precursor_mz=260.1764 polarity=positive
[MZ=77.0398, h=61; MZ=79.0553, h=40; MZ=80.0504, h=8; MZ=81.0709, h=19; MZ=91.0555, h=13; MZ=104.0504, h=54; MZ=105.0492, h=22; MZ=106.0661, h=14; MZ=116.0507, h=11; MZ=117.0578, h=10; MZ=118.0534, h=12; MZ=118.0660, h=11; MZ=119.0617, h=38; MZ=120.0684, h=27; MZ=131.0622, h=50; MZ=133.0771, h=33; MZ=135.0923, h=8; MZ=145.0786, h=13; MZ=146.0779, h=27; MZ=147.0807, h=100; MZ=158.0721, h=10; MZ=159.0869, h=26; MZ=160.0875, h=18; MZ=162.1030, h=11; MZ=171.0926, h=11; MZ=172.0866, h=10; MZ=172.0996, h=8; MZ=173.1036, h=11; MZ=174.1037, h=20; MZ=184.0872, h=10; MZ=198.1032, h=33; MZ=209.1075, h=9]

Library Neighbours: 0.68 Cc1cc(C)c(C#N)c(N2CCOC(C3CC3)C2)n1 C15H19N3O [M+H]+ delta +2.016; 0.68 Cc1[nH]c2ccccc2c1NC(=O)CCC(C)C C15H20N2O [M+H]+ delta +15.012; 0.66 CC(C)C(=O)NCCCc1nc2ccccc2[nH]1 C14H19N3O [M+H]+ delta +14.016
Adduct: [M+H]+
Candidate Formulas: C12H22FN3O2 (-1.9 ppm), C15H21N3O (+2.6 ppm), C13H26NO2P (-3.8 ppm), C10H21F4N3 (+7.6 ppm), C8H18FN9 (+8.5 ppm); 6 CHNOPSFCl formulas within 10 ppm
Formula: C15H21N3O
Fragments: 133.0771 C8H9N2+, 131.0622 C8H7N2+, 119.0617 C7H7N2+, 104.0504 C7H6N+, 79.0553 C6H7+
Smiles: Cc1cc(C)c(C#N)c(N(C)CC2(O)CCCC2)n1
Instrument: Bruker timsTOF Pro 2
Collision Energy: 60 eV
Ccs: 161.5
